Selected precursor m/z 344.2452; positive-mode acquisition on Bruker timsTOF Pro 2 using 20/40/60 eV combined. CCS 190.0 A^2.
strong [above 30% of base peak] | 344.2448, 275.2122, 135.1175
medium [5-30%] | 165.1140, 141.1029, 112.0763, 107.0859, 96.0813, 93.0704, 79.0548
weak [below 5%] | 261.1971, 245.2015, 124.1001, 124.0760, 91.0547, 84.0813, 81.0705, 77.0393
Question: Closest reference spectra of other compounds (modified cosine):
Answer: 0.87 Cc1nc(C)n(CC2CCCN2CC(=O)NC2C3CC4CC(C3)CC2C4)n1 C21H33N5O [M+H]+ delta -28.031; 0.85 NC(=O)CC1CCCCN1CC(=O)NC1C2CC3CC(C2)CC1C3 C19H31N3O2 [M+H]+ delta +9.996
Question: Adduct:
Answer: [M+H]+
Question: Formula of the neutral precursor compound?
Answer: C19H29N5O
Question: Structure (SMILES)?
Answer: O=C(CN1CCCC1Cn1ccnn1)NC1C2CC3CC(C2)CC1C3
